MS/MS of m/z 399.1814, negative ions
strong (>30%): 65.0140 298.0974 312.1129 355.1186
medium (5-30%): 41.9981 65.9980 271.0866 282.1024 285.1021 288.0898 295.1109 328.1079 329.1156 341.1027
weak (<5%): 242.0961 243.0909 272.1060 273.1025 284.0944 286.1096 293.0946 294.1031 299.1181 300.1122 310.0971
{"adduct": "[M-H]-", "neutral_mass": "400.1899", "formula": "C24H24N4O2", "fragments": "355.1186 C21H15N4O2-; 312.1129 C20H14N3O-; 65.0140 C3HN2-", "rdbe": "15", "smiles": "c12c(n[nH]c1C)OC(N)=C(C#N)C2(c1cc(CO)cc(-c2ccccc2)c1)C(C)C", "name": "SHIN1", "instrument": "Orbitrap ID-X", "collision_energy": "NCE 60"}
